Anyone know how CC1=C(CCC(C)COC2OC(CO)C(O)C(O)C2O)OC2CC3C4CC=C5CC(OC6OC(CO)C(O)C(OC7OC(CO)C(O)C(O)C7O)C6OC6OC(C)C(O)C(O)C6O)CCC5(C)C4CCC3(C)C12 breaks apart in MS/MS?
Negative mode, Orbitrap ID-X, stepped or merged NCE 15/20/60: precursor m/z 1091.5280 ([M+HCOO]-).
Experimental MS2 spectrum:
- over 30%: 59.013,71.013,85.029,89.024,101.024,113.024
- 5 to 30%: 73.029,83.013,87.008,87.045,95.013,115.039,119.034,131.034
- up to 5%: 97.029,99.008
